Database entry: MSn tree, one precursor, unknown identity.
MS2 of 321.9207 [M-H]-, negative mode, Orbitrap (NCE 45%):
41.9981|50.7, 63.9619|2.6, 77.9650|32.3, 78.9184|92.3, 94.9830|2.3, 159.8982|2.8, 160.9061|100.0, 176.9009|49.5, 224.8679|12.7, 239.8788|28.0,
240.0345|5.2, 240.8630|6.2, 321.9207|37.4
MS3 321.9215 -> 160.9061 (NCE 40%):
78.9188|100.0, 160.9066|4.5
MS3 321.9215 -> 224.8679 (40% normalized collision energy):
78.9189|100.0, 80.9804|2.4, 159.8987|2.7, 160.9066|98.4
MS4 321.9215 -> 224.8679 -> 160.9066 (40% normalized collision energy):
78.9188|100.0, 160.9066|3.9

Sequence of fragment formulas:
C9H9BrNO3S2- -(C5H7NO3S)-> C4H2BrS-
C9H9BrNO3S2- -(C5H7NO)-> C4H2BrO2S2- -(O2S)-> C4H2BrS-
{"formula": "C9H10BrNO3S2", "smiles": "CC1(C(=O)NS(=O)(=O)c2cc(Br)cs2)CC1"}
